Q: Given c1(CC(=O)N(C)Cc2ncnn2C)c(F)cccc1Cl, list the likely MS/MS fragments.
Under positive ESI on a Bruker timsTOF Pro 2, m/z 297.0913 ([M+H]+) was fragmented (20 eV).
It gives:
over 30%: 84.056 [C3H6N3+] 127.098 [C5H11N4+]
5 to 30%: 143.006 [C7H5ClF+] 297.092 [C13H15ClFN4O+]
